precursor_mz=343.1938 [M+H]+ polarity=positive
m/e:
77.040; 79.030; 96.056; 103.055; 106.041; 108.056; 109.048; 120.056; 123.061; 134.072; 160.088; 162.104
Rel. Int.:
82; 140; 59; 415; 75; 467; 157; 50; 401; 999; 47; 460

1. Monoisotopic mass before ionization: 342.1856
2. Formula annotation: C19H23FN4O
3. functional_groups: amide; benzene ring; piperidine; pyrimidine; aryl fluoride
4. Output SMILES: c1ccnc(N2CCCC(NC(=O)CC(C)c3cccc(F)c3)C2)n1
5. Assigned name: 3-(3-fluorophenyl)-N-[1-(pyrimidin-2-yl)piperidin-3-yl]butanamide
6. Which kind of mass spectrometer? Bruker timsTOF Pro 2
7. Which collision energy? 60 eV
8. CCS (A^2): 171.3
